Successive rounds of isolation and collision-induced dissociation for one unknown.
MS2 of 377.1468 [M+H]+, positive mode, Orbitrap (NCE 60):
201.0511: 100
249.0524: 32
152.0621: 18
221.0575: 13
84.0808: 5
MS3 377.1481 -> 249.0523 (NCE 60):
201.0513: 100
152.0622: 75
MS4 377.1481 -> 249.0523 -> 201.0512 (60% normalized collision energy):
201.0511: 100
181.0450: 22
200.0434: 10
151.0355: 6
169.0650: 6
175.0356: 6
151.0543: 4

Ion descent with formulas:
C20H20F3N2O2+ -(C6H12N2O)-> C14H8F3O+ -(CHFO)-> C13H7F2+
Formula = C20H19F3N2O2
Smiles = O=C(NC1CCCCNC1=O)c1ccccc1-c1ccc(C(F)(F)F)cc1
